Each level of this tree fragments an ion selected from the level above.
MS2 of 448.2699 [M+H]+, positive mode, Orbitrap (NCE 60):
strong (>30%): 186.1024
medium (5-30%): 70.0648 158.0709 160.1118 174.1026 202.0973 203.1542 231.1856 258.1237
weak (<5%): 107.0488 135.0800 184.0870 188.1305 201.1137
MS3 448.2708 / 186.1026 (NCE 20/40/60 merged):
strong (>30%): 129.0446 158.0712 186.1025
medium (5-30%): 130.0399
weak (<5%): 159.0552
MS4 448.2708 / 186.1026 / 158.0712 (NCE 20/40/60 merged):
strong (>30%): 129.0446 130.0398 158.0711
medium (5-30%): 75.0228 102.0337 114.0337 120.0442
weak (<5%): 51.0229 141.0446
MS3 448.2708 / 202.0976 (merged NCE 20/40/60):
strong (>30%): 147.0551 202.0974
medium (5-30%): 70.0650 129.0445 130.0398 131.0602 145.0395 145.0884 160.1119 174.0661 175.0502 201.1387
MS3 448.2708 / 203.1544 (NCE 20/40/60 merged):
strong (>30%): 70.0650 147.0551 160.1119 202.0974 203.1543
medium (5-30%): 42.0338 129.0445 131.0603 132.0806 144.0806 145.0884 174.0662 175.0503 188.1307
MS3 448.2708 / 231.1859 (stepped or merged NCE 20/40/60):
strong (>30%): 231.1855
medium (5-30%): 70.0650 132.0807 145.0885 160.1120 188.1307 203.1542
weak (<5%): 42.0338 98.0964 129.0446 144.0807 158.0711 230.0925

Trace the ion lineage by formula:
C26H34N5O2+, minus C15H22N2O2 gives C11H12N3+, minus C2H4 gives C9H8N3+
C26H34N5O2+, minus C15H22N2O gives C11H12N3O+
C26H34N5O2+, minus C13H15N3O2 gives C13H19N2+
C26H34N5O2+, minus C11H11N3O2 gives C15H23N2+
{"formula": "C26H33N5O2", "smiles": "CCOC(=O)c1nc(NCCCN2CCN(c3cc(C)ccc3C)CC2)c2ccccc2n1", "name": "ethyl 4-({3-[4-(2,5-dimethylphenyl)piperazin-1-yl]propyl}amino)quinazoline-2-carboxylate"}
